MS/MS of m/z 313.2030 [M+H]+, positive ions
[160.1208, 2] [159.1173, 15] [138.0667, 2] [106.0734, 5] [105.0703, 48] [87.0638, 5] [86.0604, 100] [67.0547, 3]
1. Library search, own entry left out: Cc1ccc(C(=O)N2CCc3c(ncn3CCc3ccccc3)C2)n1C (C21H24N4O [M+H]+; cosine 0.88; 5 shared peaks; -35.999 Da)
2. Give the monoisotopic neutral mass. 312.1950
3. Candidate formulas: C18H24N4O (+2.3 ppm), C8H25FN10S (-3.6 ppm), C13H24F4N4 (+6.5 ppm), C14H30ClFN2O2 (-7.2 ppm), C12H29ClN4O3 (+9.3 ppm); 20 CHNOPSFCl formulas within 10 ppm
4. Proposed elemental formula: C18H24N4O
5. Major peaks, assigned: 159.1173 C12H15+; 105.0703 C8H9+; 86.0604 C4H8NO+
6. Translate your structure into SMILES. Cc1cccc(C2(NC(=O)CCCn3cncn3)CCCC2)c1
7. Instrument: Bruker timsTOF Pro 2
8. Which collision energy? 40 eV
9. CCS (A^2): 170.3
